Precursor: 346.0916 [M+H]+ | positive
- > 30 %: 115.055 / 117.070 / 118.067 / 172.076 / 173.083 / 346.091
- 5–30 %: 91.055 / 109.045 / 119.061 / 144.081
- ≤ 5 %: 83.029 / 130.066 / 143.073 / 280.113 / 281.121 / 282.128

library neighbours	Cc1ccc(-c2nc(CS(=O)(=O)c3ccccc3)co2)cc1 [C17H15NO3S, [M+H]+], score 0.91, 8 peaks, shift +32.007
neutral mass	345.0835
formula	C18H16FNO3S
name	4-{[(3-fluorophenyl)methanesulfonyl]methyl}-2-(4-methylphenyl)-1,3-oxazole
smiles	Cc1ccc(-c2nc(CS(=O)(=O)Cc3cccc(F)c3)co2)cc1
instrument	Bruker timsTOF Pro 2
collision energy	20/40/60 eV combined
ccs	175.6
